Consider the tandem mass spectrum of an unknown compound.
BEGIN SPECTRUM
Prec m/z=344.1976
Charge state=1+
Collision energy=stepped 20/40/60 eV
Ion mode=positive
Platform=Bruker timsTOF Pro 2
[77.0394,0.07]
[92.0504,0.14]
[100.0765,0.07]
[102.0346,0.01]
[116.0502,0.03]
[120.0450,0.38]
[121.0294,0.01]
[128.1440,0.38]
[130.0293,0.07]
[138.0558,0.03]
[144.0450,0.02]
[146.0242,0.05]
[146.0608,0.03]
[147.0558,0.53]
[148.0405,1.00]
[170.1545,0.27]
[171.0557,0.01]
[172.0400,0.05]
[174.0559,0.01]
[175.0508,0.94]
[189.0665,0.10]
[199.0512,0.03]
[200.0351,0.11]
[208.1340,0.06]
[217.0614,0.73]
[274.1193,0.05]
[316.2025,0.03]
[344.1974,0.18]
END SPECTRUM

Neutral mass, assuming [M+H]+: 344.1976 - 1.0073 = 343.1903 Da.
At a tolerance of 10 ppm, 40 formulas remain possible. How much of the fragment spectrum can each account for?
C19H25N3O3 +2.1 ppm, 96%
C14H26ClN7O +4.6 ppm, 79%
C13H26N7O2P +5.1 ppm, 73%
Fragments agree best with C19H25N3O3, which has 9 rings plus double bonds and a +2.1 ppm error.
Explaining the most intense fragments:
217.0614 C11H9N2O3+, loss of C8H17N
175.0508 C9H7N2O2+, loss of C10H19NO
170.1545 C10H20NO+, loss of C9H6N2O2
148.0405 C8H6NO2+, loss of C11H20N2O
147.0558 C8H7N2O+, loss of C11H19NO2
128.1440 C8H18N+, loss of C11H8N2O3
120.0450 C7H6NO+, loss of C12H20N2O2
With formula C19H25N3O3, the structure that explains the spectrum is CCC(CC)N(C(=O)CC1NC(=O)c2ccccc2NC1=O)C1CC1.
Other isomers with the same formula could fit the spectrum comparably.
